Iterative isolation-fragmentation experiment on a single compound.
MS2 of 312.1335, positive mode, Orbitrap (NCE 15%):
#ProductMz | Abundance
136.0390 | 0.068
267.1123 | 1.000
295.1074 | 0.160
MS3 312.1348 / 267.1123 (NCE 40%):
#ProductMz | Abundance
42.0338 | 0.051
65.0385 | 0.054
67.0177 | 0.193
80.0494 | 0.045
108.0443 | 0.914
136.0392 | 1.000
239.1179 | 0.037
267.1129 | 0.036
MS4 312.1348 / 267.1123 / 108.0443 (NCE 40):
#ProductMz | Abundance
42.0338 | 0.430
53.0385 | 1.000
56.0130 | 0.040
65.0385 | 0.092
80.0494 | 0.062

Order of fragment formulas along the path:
C17H18N3O3+, minus CH3NO gives C16H15N2O2+, minus C10H9NO gives C6H6NO+
{"adduct": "[M+H]+", "formula": "C17H17N3O3", "name": "(3S)-2-(2-hydroxy-6-methylpyridine-4-carbonyl)-1,2,3,4-tetrahydroisoquinoline-3-carboxamide", "smiles": "c1c(C(=O)N2Cc3ccccc3CC2C(N)=O)cc(C)[nH]c1=O"}
